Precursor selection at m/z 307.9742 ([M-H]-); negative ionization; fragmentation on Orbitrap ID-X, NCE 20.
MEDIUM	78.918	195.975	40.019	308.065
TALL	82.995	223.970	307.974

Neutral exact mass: 308.9823. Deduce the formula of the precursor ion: C13H11BrNOS-. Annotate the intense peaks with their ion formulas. 223.970 C9H7BrNO-, 82.995 C4H3S-, 78.918 Br-. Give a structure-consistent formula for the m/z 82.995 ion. C4H3S-. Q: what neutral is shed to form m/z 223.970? C4H4S. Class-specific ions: 78.918 = bromide. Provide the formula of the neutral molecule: C13H12BrNOS. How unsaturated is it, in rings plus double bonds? 8. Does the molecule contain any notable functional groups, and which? amide, benzene ring, thiophene, aryl bromide. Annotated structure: CC(NC(=O)c1cccs1)c1ccc(Br)cc1.
